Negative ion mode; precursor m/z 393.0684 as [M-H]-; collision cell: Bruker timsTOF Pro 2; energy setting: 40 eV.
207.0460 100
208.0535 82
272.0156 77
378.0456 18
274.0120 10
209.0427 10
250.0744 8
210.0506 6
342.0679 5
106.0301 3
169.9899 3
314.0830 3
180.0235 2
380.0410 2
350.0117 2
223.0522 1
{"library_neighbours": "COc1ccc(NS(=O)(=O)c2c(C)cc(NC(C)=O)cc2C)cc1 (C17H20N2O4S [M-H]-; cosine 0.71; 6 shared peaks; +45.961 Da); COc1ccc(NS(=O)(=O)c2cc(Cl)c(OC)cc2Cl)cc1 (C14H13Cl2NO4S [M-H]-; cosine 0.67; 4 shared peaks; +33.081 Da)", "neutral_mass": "394.0754", "candidate_formulas": "C18H25Cl2FS2 (-0.5 ppm), C18H16ClF5O2 (-0.6 ppm), C18H19ClN2O4S (+0.7 ppm), C17H22ClF2O2PS (+5.6 ppm), C18H16ClFN2O5 (+6.3 ppm); 213 CHNOPSFCl formulas within 10 ppm", "formula": "C18H19ClN2O4S", "fragments": "378.0456 C17H15ClN2O4S-, 272.0156 C11H11ClNO3S-, 208.0535 C11H11ClNO-", "rdbe": "10", "smiles": "COc1ccc(NS(=O)(=O)c2cc(NC(=O)C3CCC3)ccc2Cl)cc1"}
